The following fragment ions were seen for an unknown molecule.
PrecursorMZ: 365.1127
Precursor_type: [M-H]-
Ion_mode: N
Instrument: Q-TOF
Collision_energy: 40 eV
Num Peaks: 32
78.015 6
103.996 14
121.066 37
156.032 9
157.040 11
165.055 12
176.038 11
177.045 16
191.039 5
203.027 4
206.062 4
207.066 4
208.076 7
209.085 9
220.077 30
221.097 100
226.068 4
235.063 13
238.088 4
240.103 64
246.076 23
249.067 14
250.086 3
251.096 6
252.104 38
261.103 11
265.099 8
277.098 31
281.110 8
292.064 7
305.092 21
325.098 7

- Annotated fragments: 305.092 C18H13N2O3-, 277.098 C17H13N2O2-, 261.103 C17H13N2O-, 249.067 C15H9N2O2-, 240.103 C15H14NO2-, 235.063 C15H9NO2-, 220.077 C15H10NO-, 121.066 C8H9O-
- Which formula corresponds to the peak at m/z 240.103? C15H14NO2-
- State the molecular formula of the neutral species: C18H17F3N2O3
- Moieties: amide; methoxy; benzene ring; trifluoromethyl
- Compound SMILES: FC(F)(F)CNC(=O)c1ccccc1NC(=O)c1ccc(COC)cc1
